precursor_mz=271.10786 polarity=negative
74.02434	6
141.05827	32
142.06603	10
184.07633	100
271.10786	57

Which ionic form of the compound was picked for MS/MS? [M-H]-
Formulas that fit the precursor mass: C7H20N4O5S (-1.1 ppm), C8H13FN8O2 (+2.2 ppm), C15H19ClF2 (+2.9 ppm), C15H16N2O3 (-3.5 ppm), C7H18ClFN6O2 (-4.6 ppm); 13 CHNOPSFCl formulas within 5 ppm
Identify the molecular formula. C15H16N2O3
Formula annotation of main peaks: 184.07633 C12H10NO-, 142.06603 C10H8N-, 141.05827 C10H7N-
Which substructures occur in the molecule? carboxylic acid, ketone, primary amine, aniline nitrogen, benzene ring
What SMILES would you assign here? CC(=O)c1ccc2cc(NCC(N)C(=O)O)ccc2c1
Best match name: L-ANAP
Which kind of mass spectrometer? Orbitrap ID-X
Which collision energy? NCE 20/30/60 merged
